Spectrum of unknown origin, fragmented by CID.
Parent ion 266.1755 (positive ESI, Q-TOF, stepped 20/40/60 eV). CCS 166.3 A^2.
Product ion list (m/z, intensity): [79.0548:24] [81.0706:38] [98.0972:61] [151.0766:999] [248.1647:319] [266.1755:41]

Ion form [M+H]+; neutral M computed as 266.1755 - 1.0073 = 265.1682.
Within 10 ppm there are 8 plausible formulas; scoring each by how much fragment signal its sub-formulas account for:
C8H23N7OS -1.0 ppm, 98%
C15H23NO3 +1.6 ppm, 100%
C12H24FNO4 -2.7 ppm, 96%
C8H20FN7O2 +7.4 ppm, 98%
Tie-break: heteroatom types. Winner C15H23NO3 (+1.6 ppm, RDBE 5); runner-up C8H23N7OS needs more element kinds.
My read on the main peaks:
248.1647 C15H22NO2+, loss of water (H2O)
151.0766 C9H11O2+, loss of C6H13NO
98.0972 C6H12N+, loss of C9H12O3
81.0706 C6H9+, loss of C9H15NO3
Annotation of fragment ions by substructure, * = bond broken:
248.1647 *C1(CN(C)C(=O)c2cc(C(C)C)oc2C)CCC1
151.0766 *C(=O)c1cc(C(C)C)oc1C
98.0972 *N(C)CC1(*)CCC1
Taken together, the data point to N-[(1-hydroxycyclobutyl)methyl]-N,2-dimethyl-5-(propan-2-yl)furan-3-carboxamide (C15H23NO3; O=C(c1cc(C(C)C)oc1C)N(C)CC1(O)CCC1).
Caveat: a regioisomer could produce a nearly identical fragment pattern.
